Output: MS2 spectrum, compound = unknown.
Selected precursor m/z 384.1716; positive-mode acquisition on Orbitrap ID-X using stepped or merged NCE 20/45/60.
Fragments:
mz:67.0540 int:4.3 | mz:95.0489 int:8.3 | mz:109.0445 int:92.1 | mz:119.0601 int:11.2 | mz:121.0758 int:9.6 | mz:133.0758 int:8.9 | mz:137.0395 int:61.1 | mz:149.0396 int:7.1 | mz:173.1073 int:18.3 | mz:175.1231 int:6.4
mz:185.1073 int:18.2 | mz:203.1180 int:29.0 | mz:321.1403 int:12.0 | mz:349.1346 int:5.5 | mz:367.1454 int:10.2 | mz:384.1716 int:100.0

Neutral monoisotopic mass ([M+H]+): 384.1716 - 1.0073 = 383.1643 Da
We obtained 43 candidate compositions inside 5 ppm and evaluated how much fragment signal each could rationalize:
C21H22FN3O3 -0.5 ppm, 98%
C12H24F2N7O3P -0.8 ppm, 98%
C15H23FN7O2P +2.2 ppm, 96%
C14H22FN9OS -2.3 ppm, 96%
C18H23F2N3O4 -3.5 ppm, 98%
On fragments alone C21H22FN3O3 and C18H23F2N3O4 are a draw. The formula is C21H22FN3O3 (-0.5 ppm, RDBE 12).
Reading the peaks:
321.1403 C20H18FN2O+, loss of CH5NO2
203.1180 C12H15N2O+, loss of C9H8FNO2
185.1073 C12H13N2+, loss of C9H10FNO3
173.1073 C11H13N2+, loss of C10H10FNO3
137.0395 C8H6FO+, loss of C13H17N3O2
119.0601 C7H7N2+, loss of C14H16FNO3
109.0445 C7H6F+, loss of C14H17N3O3; fluorobenzyl
Explained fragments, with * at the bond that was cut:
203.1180 *c1ccccc1N1CCC(C(N)=O)CC1
173.1073 *Nc1ccccc1N1CCC(*)CC1
137.0395 *C1Cc2cc(F)ccc2O1
109.0445 *Cc1cc(F)ccc1*
So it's NC(=O)C1CCN(c2ccccc2NC(=O)C2Cc3cc(F)ccc3O2)CC1, which fits C21H22FN3O3.
